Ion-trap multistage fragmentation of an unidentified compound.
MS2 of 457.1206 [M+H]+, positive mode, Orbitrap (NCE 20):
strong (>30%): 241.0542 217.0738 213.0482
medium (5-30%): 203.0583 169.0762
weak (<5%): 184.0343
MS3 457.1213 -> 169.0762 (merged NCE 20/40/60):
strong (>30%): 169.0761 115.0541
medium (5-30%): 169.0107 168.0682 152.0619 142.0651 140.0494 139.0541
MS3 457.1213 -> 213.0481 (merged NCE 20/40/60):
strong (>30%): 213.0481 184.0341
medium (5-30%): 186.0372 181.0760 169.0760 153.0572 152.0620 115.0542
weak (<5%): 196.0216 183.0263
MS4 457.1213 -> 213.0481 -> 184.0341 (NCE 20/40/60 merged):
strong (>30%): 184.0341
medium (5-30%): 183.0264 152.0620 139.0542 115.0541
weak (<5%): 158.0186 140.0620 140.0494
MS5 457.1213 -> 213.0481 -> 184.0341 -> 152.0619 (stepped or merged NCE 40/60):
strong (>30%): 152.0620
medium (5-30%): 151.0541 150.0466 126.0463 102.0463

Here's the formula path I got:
C21H22ClN6O2S+ -(C9H13ClN4O2)-> C12H9N2S+ -(HN2)-> C12H8S+ -(S)-> C12H8+
Molecular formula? C21H21ClN6O2S. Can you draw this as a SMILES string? CCCCc1nc(Cl)c(C(=O)OC)n1Cc1ccc(-c2ccccc2-c2nn[nH]n2)s1.
